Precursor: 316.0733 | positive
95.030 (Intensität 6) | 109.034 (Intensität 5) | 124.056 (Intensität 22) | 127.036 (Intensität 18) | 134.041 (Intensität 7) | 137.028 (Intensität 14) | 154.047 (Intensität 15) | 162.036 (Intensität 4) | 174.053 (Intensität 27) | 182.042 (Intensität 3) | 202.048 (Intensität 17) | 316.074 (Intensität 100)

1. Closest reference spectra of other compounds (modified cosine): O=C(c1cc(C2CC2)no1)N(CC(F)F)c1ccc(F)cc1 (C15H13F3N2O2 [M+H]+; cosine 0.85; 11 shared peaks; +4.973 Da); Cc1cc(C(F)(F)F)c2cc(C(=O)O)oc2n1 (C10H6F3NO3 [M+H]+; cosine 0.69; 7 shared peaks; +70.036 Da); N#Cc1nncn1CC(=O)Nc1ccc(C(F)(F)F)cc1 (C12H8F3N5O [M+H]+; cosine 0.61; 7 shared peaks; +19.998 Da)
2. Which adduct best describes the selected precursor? [M+H]+
3. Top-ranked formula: C13H12F3N3OS
4. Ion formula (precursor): C13H13F3N3OS+
5. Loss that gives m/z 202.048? C4H6N2S
6. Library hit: N-(2,2-difluoroethyl)-4-ethyl-N-(4-fluorophenyl)-1,2,3-thiadiazole-5-carboxamide
7. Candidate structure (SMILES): N(CC(F)F)(C(=O)c1snnc1CC)c1ccc(F)cc1
8. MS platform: Bruker timsTOF Pro 2
9. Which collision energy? 20/40/60 eV combined
10. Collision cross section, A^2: 165.0
